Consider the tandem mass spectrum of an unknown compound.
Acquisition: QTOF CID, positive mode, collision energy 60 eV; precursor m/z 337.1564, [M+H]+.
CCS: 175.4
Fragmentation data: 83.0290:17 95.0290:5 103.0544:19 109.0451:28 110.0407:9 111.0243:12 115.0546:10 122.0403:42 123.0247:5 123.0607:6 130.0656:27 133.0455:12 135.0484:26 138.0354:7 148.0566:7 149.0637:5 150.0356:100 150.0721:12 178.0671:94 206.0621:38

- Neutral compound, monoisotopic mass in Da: 336.1485
- Molecular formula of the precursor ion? C17H22FN2O4+
- Major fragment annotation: 206.0621 C11H9FNO2+; 178.0671 C10H9FNO+; 150.0356 C8H5FNO+; 135.0484 C8H6FN+; 133.0455 C9H6F+; 130.0656 C9H8N+; 122.0403 C7H5FN+; 109.0451 C7H6F+
- Composition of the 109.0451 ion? C7H6F+
- Which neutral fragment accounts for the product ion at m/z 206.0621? C6H13NO2
- What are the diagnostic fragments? 109.0451 = fluorobenzyl
- Formula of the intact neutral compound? C17H21FN2O4
- Number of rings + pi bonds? 8
- Which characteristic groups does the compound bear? amide; lactam; methoxy; benzene ring; morpholine; aryl fluoride
- Enter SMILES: COCC1CN(C(=O)c2cc(N3CCCC3=O)ccc2F)CCO1
